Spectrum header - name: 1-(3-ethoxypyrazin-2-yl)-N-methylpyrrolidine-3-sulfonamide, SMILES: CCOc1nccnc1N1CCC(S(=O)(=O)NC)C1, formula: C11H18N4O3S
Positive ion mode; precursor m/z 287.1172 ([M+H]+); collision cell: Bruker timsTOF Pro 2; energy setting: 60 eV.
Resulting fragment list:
164.084:0.921 / 149.059:0.662 / 147.057:0.695 (C8H7N2O+) / 136.052:0.592 (C6H6N3O+) / 124.051:0.968 (C5H6N3O+) / 119.062:0.685 (C7H7N2+) / 97.040:0.978 (C4H5N2O+) / 95.024:1.000 (C4H3N2O+)
